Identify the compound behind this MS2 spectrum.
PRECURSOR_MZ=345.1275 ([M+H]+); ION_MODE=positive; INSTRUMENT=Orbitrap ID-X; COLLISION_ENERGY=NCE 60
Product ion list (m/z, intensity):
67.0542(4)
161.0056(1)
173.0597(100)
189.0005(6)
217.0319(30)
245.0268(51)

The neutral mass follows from [M+H]+ as 345.1275 - 1.0073 = 344.1202 Da.
40 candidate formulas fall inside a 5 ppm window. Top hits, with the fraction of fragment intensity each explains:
C10H22ClFN6O2S +1.4 ppm, 97%
C9H22FN6O3PS +1.9 ppm, 99%
C18H20N2O3S +2.2 ppm, 100%
C9H25N6O2PS2 -4.6 ppm, 73%
Tie-break: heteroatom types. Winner C18H20N2O3S (+2.2 ppm, RDBE 10); runner-up C9H22FN6O3PS needs more element kinds.
Major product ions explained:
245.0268 C13H9O3S+, loss of C5H12N2
217.0319 C12H9O2S+, loss of C6H12N2O
189.0005 C10H5O2S+, loss of C8H16N2O
67.0542 C5H7+, loss of C13H14N2O3S
It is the C18H20N2O3S compound drawn as O1CCOc2cc(-c3ccc(C(=O)NCC(N)C4CC4)s3)ccc21.
